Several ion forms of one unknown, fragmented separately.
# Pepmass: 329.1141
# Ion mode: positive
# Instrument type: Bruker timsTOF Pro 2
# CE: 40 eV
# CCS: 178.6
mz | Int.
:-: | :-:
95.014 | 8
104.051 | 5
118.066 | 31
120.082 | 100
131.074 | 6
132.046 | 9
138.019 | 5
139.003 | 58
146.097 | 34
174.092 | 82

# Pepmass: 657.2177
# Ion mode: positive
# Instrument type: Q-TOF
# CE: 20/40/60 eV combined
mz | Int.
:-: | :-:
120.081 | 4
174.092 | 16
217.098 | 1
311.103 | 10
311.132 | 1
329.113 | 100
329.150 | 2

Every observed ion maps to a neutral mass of 328.1068 from 329.1141 as [M+H]+; 328.1052 from 657.2177 as [2M+H]+.
Q: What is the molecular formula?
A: C17H16N2O5
Q: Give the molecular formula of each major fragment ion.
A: from the [M+H]+ precursor, 174.092 C11H12NO+; 146.097 C10H12N+; 139.003 C6H3O4+; 120.082 C8H10N+; 118.066 C8H8N+
Q: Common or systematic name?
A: 5-[(5-methyl-2-oxo-1-phenylpyrrolidin-3-yl)carbamoyl]furan-2-carboxylic acid
Q: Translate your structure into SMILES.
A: c1cc(C(=O)NC2CC(C)N(c3ccccc3)C2=O)oc1C(=O)O
